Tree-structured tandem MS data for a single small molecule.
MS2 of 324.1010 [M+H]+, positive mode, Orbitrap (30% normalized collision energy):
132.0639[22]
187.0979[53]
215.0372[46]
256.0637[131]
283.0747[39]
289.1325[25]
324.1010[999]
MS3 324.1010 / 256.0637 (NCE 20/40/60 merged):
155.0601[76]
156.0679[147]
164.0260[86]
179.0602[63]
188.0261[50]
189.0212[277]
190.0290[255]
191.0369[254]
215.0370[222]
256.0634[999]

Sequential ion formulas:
C17H15ClN5+, minus C3H4N2 gives C14H11ClN3+
FORMULA: C17H14ClN5
SMILES: Cc1cc(-n2ccnc2)n2nc(C)c(-c3ccc(Cl)cc3)c2n1
